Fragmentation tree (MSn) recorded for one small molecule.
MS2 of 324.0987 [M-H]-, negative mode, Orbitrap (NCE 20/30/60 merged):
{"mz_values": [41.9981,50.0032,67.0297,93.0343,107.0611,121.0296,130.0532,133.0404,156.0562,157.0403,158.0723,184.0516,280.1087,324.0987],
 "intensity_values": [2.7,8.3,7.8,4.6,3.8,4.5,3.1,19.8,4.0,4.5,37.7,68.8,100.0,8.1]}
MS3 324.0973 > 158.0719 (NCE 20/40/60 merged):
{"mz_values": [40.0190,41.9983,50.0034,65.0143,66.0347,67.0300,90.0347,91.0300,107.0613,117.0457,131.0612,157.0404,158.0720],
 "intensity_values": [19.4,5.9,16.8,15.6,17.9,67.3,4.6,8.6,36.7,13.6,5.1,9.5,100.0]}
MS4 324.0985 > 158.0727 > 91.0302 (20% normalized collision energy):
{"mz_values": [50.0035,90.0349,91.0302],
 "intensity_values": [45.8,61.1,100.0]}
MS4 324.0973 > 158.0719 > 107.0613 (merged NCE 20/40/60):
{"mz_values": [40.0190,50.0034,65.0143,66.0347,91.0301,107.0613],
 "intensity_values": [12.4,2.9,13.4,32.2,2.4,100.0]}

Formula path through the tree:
C17H14N3O4- -(C8H6O4)-> C9H8N3- -(C3HN)-> C6H7N2-
Chemical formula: C17H15N3O4. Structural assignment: Cc1ccc(CC(=O)Nc2cccc(-n3ccc(C(=O)O)n3)c2)o1.
